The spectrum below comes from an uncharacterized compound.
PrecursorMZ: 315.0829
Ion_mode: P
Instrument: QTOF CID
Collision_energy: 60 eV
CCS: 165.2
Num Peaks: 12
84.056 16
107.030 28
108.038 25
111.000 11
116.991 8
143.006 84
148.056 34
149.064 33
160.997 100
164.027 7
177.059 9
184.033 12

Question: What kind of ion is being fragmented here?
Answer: [M+H]+
Question: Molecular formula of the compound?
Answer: C13H13ClF2N4O
Question: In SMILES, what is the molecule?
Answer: Cc1nncn1CCNC(=O)C(F)(F)c1cccc(Cl)c1
